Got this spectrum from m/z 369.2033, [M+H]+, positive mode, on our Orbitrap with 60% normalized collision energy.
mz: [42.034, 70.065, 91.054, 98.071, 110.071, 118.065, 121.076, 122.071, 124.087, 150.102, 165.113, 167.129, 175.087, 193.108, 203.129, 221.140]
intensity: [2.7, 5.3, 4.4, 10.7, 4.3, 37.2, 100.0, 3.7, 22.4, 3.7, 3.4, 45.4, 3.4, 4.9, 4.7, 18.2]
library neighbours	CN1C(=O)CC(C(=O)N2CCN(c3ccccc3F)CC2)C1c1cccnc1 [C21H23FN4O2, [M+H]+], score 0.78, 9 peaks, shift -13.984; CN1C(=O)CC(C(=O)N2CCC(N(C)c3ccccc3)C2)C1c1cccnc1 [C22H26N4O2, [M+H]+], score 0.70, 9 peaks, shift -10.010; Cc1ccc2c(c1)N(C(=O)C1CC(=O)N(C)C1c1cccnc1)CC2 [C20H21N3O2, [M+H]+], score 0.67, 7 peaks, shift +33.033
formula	C19H24N6O2
fragments	221.140 C11H17N4O+; 193.108 C9H13N4O+; 167.129 C8H15N4+; 124.087 C6H10N3+; 121.076 C7H9N2+; 118.065 C8H8N+; 98.071 C4H8N3+; 70.065 C4H8N+
smiles	CN1C(=O)CC(C(=O)N2CCN(c3nccn3C)CC2)C1c1cccnc1
